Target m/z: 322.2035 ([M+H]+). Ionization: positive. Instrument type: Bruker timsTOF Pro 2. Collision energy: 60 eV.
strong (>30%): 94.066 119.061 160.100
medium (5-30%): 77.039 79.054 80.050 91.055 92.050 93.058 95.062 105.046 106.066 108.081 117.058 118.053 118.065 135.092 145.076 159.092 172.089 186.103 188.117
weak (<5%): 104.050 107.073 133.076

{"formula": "C19H23N5", "smiles": "Cc1nc(-c2cccc(NCc3cn(C)nc3C3CC3)c2)[nH]c1C"}
